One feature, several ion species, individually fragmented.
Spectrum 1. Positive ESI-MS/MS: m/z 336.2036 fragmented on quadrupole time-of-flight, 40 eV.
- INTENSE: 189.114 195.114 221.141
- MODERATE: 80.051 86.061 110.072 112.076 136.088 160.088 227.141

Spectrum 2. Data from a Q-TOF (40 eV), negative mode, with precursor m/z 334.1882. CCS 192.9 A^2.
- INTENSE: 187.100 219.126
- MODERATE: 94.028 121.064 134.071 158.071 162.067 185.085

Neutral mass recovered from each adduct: 335.1963 from 336.2036 as [M+H]+; 335.1955 from 334.1882 as [M-H]-.
Question: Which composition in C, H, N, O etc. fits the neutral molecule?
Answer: C16H25N5O3
Question: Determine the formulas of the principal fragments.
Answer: from the [M+H]+ precursor, 221.141 C11H17N4O+; 195.114 C10H15N2O2+; 189.114 C10H13N4+; 160.088 C9H10N3+; 136.088 C7H10N3+
Question: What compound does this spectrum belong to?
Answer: 2-[(2S,4R)-2-(3-cyclopropyl-1H-1,2,4-triazol-5-yl)-4-methoxypyrrolidin-1-yl]-1-(morpholin-4-yl)ethan-1-one
Question: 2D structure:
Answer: COC1CC(c2nc(C3CC3)n[nH]2)N(CC(=O)N2CCOCC2)C1
